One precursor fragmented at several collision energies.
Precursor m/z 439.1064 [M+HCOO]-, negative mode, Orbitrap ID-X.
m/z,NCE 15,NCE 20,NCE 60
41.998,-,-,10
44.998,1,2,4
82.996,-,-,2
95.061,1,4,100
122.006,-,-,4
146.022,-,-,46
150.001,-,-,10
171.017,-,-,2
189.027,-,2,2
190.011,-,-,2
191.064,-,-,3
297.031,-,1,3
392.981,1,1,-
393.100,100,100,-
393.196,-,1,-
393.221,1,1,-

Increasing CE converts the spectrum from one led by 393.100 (C18H16F3N4OS-) to one led by 95.061 (C5H7N2-).
Q: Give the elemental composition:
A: C18H17F3N4OS
Q: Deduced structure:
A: Cc1cc(C)n(C(CNC(=O)c2ccc(C(F)(F)F)nc2)c2ccsc2)n1
